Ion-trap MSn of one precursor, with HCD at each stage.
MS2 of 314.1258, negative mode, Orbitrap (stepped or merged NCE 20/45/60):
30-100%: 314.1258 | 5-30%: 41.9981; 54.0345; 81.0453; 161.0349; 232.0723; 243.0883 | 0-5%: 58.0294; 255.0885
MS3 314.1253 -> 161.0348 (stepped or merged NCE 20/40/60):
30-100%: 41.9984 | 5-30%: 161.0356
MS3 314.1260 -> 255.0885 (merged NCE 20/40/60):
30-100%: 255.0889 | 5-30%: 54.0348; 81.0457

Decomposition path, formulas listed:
C15H16N5O3- -(C7H11N3O)-> C8H5N2O2-
C15H16N5O3- -(C2H5NO)-> C13H11N4O2-
adduct: [M-H]-
formula: C15H17N5O3
smiles: O=C(Nc1ccc(C(=O)NCCC(N)=O)cc1)c1ccnn1C
name: N-{4-[(2-carbamoylethyl)carbamoyl]phenyl}-1-methyl-1H-pyrazole-5-carboxamide
